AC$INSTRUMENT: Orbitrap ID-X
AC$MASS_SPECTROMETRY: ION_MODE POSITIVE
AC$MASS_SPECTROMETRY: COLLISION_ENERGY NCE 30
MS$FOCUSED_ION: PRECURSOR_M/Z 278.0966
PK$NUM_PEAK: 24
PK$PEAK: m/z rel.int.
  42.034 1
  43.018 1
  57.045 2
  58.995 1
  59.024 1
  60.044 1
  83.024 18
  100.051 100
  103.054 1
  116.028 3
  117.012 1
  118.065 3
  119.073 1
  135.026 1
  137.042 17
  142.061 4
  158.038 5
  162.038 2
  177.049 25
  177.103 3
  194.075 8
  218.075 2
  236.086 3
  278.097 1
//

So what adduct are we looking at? [M+H]+
Identify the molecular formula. C13H15N3O2S
Product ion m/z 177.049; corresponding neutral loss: C4H7NO2
Any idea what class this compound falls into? Benzenoids > Benzene and substituted derivatives
Moieties: amide; thioether; benzene ring
Molecular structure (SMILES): CC(=O)NC1=NN(C(C)=O)C(C)(c2ccccc2)S1
